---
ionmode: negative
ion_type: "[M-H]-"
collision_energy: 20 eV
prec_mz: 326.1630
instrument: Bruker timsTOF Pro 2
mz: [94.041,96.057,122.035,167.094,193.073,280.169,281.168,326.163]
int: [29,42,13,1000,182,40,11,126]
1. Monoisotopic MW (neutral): 327.1695
2. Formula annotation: C17H21N5O2
3. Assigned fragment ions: 193.073 C8H9N4O2-, 167.094 C7H11N4O-, 96.057 C4H6N3-
4. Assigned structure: CCNC(=O)Cn1ccc(NC(=O)NC2CCc3ccccc32)n1
